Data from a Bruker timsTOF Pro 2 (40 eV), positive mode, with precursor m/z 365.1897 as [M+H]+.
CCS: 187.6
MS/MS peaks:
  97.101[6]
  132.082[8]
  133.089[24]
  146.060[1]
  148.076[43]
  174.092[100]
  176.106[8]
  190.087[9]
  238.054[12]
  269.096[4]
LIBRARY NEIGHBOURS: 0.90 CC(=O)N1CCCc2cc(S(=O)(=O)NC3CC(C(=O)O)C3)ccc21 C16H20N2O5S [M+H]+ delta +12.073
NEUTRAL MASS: 364.1821
FORMULA: C19H28N2O3S
PRECURSOR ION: C19H29N2O3S+
SMILES: CC(=O)N1CCCc2cc(S(=O)(=O)N(C)C3CCC(C)CC3)ccc21
